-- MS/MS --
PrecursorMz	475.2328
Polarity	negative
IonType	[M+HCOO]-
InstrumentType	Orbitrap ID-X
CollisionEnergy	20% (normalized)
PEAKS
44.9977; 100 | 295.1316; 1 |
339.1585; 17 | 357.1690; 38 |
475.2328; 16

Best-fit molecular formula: C25H34O6. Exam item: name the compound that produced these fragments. budesonide. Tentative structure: CCCC1OC2CC3C4CCC5=CC(=O)C=CC5(C)C4C(O)CC3(C)C2(C(=O)CO)O1.
